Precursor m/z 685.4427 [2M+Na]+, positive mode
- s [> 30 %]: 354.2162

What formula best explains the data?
C19H29N3O2
Instrument:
Bruker timsTOF Pro 2
Energy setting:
stepped 20/40/60 eV
CCS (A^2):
274.7
